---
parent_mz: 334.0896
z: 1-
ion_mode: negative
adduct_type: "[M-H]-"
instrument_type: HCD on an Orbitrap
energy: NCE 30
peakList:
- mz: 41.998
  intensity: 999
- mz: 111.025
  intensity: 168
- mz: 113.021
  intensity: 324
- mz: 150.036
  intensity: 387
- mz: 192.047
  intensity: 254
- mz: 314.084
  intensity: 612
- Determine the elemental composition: C17H15F2NO4
- Molecular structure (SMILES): CC(O)(CNC(=O)c1ccc(F)cc1F)c1ccc2c(c1)OCO2
